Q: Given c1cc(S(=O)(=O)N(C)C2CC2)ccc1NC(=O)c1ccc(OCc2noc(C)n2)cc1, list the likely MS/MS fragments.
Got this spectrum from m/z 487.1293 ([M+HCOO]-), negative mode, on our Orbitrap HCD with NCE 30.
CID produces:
- high: 343.0754 [C17H15N2O4S-]; 344.0830; 441.1237 [C21H21N4O5S-]
- mid: 345.0910 [C17H17N2O4S-]
- low: 83.0246 [C3H3N2O-]; 225.0699 [C10H13N2O2S-]; 307.0957
